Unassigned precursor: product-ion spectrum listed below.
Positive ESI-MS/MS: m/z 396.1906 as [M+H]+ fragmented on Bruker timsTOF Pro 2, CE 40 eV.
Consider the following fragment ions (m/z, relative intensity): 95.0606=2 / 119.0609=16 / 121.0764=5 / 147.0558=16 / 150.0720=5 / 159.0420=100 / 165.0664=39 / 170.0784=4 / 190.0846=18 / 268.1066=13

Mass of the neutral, [M+H]+ basis: 396.1906 - 1.0073 = 395.1833 Da
Accurate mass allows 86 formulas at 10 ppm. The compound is C20H24F3N3O2 (+3.2 ppm, 9 rings plus double bonds).
Taking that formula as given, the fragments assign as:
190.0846 C9H11F3N+, loss of C11H14N2O2
165.0664 C8H9N2O2+, loss of C12H16F3N
159.0420 C8H6F3+, loss of C12H19N3O2
147.0558 C8H7N2O+, loss of C12H18F3NO
121.0764 C7H9N2+, loss of C13H16F3NO2
119.0609 C7H7N2+, loss of C13H18F3NO2
Annotation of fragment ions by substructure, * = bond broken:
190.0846 *N(C)Cc1ccccc1C(F)(F)F
165.0664 *C(=O)C1CCOC1c1ccnn1*
159.0420 *Cc1ccccc1C(F)(F)F
121.0764 *C(*)c1ccnn1C(C)C
The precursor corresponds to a C20H24F3N3O2 species with structure CC(C)n1nccc1C1OCCC1C(=O)N(C)Cc1ccccc1C(F)(F)F.
